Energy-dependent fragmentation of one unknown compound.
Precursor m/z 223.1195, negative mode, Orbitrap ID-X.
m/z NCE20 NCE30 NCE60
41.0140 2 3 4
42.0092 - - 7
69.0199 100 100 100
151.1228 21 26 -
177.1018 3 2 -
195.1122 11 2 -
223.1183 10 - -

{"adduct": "[M-H]-", "fragments": "69.0199 CHN4-", "formula": "C10H16N4O2", "name": "[1-(1H-tetrazol-1-ylmethyl)cyclohexyl]acetic acid", "smiles": "n1nncn1CC1(CC(=O)O)CCCCC1"}
